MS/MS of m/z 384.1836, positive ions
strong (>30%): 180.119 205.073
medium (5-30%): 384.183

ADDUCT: [M+H]+
NEUTRAL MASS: 383.1758
CANDIDATE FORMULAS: C14H28Cl2FN7 (-1.1 ppm), C20H22FN5O2 (+1.5 ppm), C23H21N5O (+4.5 ppm), C17H26FN5O2S (-7.3 ppm), C15H29NO10 (-7.4 ppm); 64 CHNOPSFCl formulas within 10 ppm
FORMULA: C20H22FN5O2
RDBE: 12
SMILES: Cn1ncc2c(=O)[nH]c(CCC(=O)N3CCC(c4ccc(F)cc4)CC3)nc21
INSTRUMENT: Bruker timsTOF Pro 2
COLLISION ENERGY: 20 eV
CCS: 198.4
